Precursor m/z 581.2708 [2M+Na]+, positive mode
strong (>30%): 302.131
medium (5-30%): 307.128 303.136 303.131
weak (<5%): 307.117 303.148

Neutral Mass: 279.1405
Formula: C14H21N3OS
Instrument: Bruker timsTOF Pro 2
Collision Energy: 20 eV
Ccs: 235.8
